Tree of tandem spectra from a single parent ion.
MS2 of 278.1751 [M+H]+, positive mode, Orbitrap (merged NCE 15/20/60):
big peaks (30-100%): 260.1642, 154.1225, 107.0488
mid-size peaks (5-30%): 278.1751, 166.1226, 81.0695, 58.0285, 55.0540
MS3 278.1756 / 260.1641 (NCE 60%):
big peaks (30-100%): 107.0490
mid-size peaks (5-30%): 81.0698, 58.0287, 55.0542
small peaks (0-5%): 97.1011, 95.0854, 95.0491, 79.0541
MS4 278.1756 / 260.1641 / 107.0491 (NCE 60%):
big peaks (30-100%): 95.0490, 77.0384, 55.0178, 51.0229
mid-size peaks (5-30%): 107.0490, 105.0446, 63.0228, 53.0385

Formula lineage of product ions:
C16H24NO3+, minus H2O gives C16H22NO2+, minus C9H15NO gives C7H7O+
State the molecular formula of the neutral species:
C16H23NO3
Molecular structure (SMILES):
CN(Cc1ccc(O)cc1)C(=O)CC1(O)CCCCC1
